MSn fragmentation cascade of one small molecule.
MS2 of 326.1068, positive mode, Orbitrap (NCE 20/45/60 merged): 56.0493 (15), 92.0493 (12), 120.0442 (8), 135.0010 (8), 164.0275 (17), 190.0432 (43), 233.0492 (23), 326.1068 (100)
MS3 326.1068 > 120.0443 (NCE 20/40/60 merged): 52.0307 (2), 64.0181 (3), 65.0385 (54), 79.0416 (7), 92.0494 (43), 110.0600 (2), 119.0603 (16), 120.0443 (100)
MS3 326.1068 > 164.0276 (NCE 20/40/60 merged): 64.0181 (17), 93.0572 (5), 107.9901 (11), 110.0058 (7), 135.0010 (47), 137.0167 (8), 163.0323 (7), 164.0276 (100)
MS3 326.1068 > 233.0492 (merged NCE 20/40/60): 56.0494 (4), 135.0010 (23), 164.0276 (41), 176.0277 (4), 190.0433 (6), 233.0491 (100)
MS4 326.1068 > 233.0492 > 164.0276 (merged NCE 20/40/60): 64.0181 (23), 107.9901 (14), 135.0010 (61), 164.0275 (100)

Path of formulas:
C16H16N5OS+ -(C9H10N4S)-> C7H6NO+
C16H16N5OS+ -(C9H10N2O)-> C7H6N3S+
C16H16N5OS+ -(C6H7N)-> C10H9N4OS+ -(C3H3NO)-> C7H6N3S+
ADDUCT: [M+H]+
FORMULA: C16H15N5OS
SMILES: O=C(Cc1cccnc1)NC1CN(c2ncnc3ccsc23)C1
